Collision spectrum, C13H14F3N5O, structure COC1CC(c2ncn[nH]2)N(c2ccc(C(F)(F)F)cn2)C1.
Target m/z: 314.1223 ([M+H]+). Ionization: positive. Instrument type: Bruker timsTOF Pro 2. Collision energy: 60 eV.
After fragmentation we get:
117.0575 = 0.31, 120.0560 = 0.42 [C6H6N3+], 126.0152 = 0.34 [C6H2F2N+], 146.0215 = 1.00 [C6H3F3N+], 167.0423 = 0.19, 186.0528 = 0.28 [C9H7F3N+], 187.0480 = 0.97 [C8H6F3N2+], 213.0637 = 0.74 [C10H8F3N2+]
